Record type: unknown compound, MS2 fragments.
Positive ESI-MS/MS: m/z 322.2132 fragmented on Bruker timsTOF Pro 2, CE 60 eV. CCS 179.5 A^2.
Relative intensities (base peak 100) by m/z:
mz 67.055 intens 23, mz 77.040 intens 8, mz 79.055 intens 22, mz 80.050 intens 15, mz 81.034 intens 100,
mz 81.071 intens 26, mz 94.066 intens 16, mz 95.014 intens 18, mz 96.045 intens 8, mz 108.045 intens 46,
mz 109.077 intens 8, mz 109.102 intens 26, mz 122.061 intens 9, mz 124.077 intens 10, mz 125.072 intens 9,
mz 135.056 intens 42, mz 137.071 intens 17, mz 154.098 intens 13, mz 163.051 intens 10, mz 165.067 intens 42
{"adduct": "[M+H]+", "neutral_mass": "321.2052", "formula": "C17H27N3O3", "rdbe": "6", "smiles": "Cc1nnc(C23COCC2CN(CC2(O)CCC(C)CC2)C3)o1"}
